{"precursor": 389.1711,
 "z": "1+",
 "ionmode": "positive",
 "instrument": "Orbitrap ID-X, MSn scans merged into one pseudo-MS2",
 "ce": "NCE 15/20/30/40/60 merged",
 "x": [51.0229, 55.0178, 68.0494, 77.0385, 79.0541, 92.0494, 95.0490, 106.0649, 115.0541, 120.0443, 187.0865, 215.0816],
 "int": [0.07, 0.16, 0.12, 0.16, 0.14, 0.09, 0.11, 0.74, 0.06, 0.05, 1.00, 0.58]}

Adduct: [M+H]+
Candidate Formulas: C16H20F4N6O (+0.9 ppm), C15H31Cl2FN4S (+2.0 ppm), C21H20N6O2 (-2.4 ppm), C15H25ClF4N4O (-3.8 ppm), C14H33N2O4PS2 (+4.9 ppm); 56 CHNOPSFCl formulas within 5 ppm
Formula: C21H20N6O2
Fragments: 215.0816 C12H11N2O2+; 187.0865 C11H11N2O+; 106.0649 C7H8N+; 77.0385 C6H5+; 55.0178 C3H3O+
Diagnostic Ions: 77.0385 = phenyl
Groups: amide, benzene ring, pyrimidine
Smiles: O=C(CCCc1nc(=O)c2ccccc2[nH]1)Nc1ccc(Cn2cncn2)cc1
